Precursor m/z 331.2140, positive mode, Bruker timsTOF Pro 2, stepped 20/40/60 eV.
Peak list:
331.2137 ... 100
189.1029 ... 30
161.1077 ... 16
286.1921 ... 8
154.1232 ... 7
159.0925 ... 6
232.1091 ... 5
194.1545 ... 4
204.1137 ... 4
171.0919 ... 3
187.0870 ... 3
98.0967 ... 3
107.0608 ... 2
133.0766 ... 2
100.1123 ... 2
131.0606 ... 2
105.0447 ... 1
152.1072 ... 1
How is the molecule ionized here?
[M+H]+
neutral_monoisotopic_mass:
330.2056
Which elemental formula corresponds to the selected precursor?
C18H27N4O2+
Peak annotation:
286.1921 C17H24N3O+, 189.1029 C11H13N2O+, 161.1077 C10H13N2+
Which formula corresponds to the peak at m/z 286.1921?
C17H24N3O+
In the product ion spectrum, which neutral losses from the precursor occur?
CH3NO (formamide (or NH3 + CO)) to 286.1921
Empirical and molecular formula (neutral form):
C18H26N4O2
What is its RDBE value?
8
Structural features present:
amide; aniline nitrogen; pyridine; piperidine
Give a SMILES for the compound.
CC1CCCN(C(=O)C2CCN(c3ccnc(C(N)=O)c3)CC2)C1
